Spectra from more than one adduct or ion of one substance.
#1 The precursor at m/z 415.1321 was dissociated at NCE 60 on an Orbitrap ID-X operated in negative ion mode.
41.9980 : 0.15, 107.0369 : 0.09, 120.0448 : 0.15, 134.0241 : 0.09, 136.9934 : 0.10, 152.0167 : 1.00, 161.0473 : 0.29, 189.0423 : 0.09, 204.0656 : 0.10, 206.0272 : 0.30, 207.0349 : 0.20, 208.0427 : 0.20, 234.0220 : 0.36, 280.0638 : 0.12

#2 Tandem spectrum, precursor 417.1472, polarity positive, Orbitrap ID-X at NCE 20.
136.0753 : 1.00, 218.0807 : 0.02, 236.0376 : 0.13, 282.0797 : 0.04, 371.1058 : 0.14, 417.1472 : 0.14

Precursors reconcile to 416.1394 from 415.1321 as [M-H]-, 416.1399 from 417.1472 as [M+H]+.
Formula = C21H24N2O5S
Fragments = from the [M-H]- precursor, 234.0220 C11H8NO3S-, 208.0427 C10H10NO2S-, 206.0272 C10H8NO2S-, 161.0473 C9H7NO2-, 152.0167 C7H6NOS-
Smiles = CCOC(=O)c1cc(CC)sc1NC(=O)C1CC(=O)N(c2ccc(OC)cc2)C1
Name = ethyl 5-ethyl-2-({[1-(4-methoxyphenyl)-5-oxopyrrolidin-3-yl]carbonyl}amino)thiophene-3-carboxylate
